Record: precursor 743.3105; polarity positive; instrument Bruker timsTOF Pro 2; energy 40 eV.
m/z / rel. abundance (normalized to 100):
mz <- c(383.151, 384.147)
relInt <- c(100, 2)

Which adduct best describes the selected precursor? [2M+Na]+
Neutral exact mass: 360.1620
Anyone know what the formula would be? C18H24N4O2S
What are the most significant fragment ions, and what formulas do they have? 383.151 C18H24N4NaO2S+
